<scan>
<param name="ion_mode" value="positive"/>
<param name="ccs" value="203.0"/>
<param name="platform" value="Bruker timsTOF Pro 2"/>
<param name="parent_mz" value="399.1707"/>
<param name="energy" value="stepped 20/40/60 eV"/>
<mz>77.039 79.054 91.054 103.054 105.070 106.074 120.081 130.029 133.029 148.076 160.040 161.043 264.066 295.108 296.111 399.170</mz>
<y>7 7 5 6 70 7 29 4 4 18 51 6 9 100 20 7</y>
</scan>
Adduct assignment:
[M+H]+
What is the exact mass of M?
398.1630
Precursor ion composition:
C25H23N2O3+
Peak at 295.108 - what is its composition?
C17H15N2O3+
How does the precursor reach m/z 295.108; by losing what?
C8H8
Which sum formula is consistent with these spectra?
C25H22N2O3
Number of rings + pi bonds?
16
Which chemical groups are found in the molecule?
amide, imide, benzene ring
Inferred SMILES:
CC(c1ccccc1)N(C)C(=O)c1ccc(CN2C(=O)c3ccccc3C2=O)cc1
Identify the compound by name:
4-[(1,3-dioxo-2,3-dihydro-1H-isoindol-2-yl)methyl]-N-methyl-N-(1-phenylethyl)benzamide
